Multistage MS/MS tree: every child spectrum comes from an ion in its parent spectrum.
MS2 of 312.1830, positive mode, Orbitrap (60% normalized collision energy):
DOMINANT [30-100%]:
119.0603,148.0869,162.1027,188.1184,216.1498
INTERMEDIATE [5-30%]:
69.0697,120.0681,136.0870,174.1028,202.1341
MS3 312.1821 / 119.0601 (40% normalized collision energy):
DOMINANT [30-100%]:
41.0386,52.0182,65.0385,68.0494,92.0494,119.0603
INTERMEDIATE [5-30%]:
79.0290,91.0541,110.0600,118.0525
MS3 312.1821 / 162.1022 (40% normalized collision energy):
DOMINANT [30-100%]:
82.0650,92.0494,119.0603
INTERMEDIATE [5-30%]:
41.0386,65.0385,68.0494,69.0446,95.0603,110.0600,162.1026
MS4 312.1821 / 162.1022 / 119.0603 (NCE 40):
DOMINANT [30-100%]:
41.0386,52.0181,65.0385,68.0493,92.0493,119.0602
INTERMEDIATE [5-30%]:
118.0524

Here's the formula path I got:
C17H22N5O+, minus C10H15N3O gives C7H7N2+
C17H22N5O+, minus C8H10N2O gives C9H12N3+, minus C2H5N gives C7H7N2+
1. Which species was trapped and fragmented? [M+H]+
2. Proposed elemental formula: C17H21N5O
3. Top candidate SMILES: c1cnc(C2CC2)nc1N1CCC(COc2cnccn2)CC1
